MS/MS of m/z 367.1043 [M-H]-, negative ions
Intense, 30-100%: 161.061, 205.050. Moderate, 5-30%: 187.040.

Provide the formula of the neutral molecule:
C17H20O9
Fragment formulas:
205.050 C11H9O4-; 187.040 C11H7O3-; 161.061 C10H9O2-
npclassifier:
Shikimates and Phenylpropanoids; Coumarins
functional_groups:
carboxylic acid; alcohol; glycoside; benzene ring; furan
So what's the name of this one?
Cnidioside A
Enter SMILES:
O=C(O)CCc1cc2ccoc2cc1OC1OC(CO)C(O)C(O)C1O
Family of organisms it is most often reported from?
Apiaceae
MS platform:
Orbitrap ID-X
Energy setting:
NCE 30
